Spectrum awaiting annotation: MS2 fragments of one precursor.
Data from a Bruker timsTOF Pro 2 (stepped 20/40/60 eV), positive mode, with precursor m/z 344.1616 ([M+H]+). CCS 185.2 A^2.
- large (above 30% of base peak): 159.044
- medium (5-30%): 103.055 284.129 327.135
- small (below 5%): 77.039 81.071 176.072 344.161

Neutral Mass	343.1532
Formula	C18H21N3O4
Rdbe	10
Groups	amide, urea, benzene ring, furan
Name	N-{4-[(carbamoylamino)carbonyl]cyclohexyl}-7-methyl-1-benzofuran-2-carboxamide
Smiles	c12cccc(C)c1oc(C(=O)NC1CCC(C(=O)NC(N)=O)CC1)c2
